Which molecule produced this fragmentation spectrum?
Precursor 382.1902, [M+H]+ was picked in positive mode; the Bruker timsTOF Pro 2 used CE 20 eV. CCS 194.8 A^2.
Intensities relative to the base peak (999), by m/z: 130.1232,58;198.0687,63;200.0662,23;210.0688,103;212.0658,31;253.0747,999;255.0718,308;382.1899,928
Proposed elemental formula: C19H28ClN3O3. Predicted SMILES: CC1(C)OCCC1CNC(=O)NCc1cc(Cl)ccc1N1CCOCC1.
